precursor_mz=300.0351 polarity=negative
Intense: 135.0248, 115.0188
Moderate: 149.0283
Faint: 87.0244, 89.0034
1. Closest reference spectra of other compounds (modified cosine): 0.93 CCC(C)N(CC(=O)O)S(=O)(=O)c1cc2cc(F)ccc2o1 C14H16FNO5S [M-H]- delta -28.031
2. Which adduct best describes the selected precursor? [M-H]-
3. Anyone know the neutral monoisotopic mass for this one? 301.0420
4. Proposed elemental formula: C12H12FNO5S
5. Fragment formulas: 135.0248 C8H4FO-, 115.0188 C8H3O-, 87.0244 C7H3-
6. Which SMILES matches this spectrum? c12cc(F)ccc1oc(S(=O)(=O)N(C)C(C)C(=O)O)c2
7. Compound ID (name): 2-(N-methyl-5-fluoro-1-benzofuran-2-sulfonamido)propanoic acid
8. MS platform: Bruker timsTOF Pro 2
9. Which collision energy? 60 eV
10. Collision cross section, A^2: 164.3
